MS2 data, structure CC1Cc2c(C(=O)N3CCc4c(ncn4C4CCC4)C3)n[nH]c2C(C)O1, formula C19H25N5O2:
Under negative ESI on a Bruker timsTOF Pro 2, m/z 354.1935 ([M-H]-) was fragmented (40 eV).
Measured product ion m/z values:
+ [up to 5%]: 134.037 151.087 255.112 256.117. ++ [5 to 30%]: 120.057 161.059 282.139 354.195. +++ [over 30%]: 107.061 310.168.
CCS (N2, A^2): 199.4
